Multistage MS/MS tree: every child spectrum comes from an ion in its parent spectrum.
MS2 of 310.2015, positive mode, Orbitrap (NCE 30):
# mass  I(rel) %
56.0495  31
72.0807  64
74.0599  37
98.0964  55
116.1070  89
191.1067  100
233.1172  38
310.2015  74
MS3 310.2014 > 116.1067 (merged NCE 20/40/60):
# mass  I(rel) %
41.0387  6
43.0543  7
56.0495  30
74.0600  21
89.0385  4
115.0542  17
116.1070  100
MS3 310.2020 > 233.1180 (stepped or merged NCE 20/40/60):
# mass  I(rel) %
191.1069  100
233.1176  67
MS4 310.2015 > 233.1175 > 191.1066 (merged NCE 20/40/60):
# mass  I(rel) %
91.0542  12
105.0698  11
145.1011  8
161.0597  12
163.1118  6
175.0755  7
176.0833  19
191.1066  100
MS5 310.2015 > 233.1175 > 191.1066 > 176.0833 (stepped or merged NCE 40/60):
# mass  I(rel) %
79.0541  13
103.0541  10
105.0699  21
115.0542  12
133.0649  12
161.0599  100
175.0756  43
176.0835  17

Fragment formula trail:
C17H28NO4+ -(C11H14O3)-> C6H14NO+
C17H28NO4+ -(C3H11NO)-> C14H17O3+ -(C2H2O)-> C12H15O2+ -(CH3)-> C11H12O2+
Adduct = [M+H]+
Formula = C17H27NO4
Class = Benzenoids > Phenol esters
Smiles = CC(=O)Oc1c(C)cc(OCC(O)CNC(C)C)c(C)c1C
Name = Metipranolol
